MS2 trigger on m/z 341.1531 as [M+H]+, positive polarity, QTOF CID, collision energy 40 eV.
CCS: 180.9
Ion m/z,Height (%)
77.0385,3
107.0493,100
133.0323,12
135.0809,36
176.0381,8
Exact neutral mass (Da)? 340.1457. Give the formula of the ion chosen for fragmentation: C16H25N2O4S+. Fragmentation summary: 135.0809 C9H11O+; 133.0323 C5H9O2S+; 107.0493 C7H7O+. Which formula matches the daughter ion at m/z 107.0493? C7H7O+. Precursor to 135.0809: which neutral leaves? C7H14N2O3S. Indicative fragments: 107.0493 = hydroxybenzyl; 77.0385 = phenyl. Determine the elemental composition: C16H24N2O4S. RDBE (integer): 6. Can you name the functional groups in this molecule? sulfone, urea, benzene ring. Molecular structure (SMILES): CCOc1ccc(CN(C)C(=O)NCC2CCS(=O)(=O)C2)cc1.
